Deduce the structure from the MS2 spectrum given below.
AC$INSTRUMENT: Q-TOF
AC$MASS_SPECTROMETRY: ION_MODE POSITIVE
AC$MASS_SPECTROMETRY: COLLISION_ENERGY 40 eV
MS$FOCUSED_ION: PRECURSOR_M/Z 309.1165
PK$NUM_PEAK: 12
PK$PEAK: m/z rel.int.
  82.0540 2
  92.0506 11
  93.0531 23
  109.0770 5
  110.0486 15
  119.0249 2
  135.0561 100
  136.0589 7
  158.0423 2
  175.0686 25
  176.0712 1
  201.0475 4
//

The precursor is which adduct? [M+H]+. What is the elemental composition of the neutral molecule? C14H14F2N4O2. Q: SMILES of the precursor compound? O=C(NCc1cccnc1)Nc1cccc(OCC(F)F)n1. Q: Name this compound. 3-[6-(2,2-difluoroethoxy)pyridin-2-yl]-1-[(pyridin-3-yl)methyl]urea.
